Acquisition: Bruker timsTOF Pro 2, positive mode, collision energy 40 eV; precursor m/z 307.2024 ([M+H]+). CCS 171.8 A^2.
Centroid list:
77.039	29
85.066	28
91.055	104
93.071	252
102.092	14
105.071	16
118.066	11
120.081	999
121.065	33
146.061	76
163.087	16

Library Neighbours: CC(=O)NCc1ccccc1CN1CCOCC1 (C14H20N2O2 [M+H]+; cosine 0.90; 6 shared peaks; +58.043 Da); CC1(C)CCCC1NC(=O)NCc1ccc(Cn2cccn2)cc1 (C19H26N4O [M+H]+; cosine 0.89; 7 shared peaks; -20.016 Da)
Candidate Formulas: C17H26N2O3 (+2.6 ppm), C15H28F2N2S (+3.3 ppm), C15H23FN6 (-5.6 ppm), C12H24F2N6O (-9.3 ppm); 14 CHNOPSFCl formulas within 10 ppm
Formula: C17H26N2O3
Fragments: 146.061 C9H8NO+, 121.065 C8H9O+, 120.081 C8H10N+, 93.071 C7H9+, 91.055 C7H7+
Diagnostic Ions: 91.055 = benzyl/tropylium, 77.039 = phenyl
Rdbe: 6
Smiles: CC(C)OCc1ccccc1CNC(=O)NC1(C)CCOC1
